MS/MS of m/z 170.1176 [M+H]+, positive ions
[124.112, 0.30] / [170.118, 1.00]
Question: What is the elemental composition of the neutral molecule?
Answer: C9H15NO2
Question: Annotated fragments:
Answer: 124.112 C8H14N+
Question: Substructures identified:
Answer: carboxylic acid, tertiary amine, piperidine, pyrrolidine
Question: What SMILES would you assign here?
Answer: O=C(O)C1CCCC2CCCN21
Question: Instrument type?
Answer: Orbitrap ID-X
Question: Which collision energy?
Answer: NCE 20
